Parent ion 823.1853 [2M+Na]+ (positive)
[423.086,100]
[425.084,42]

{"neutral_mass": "400.0966", "formula": "C19H17ClF4N2O", "precursor_ion": "C38H34Cl2F8N4NaO2+", "rdbe": "10", "instrument": "Bruker timsTOF Pro 2", "collision_energy": "20 eV", "ccs": "258.3"}
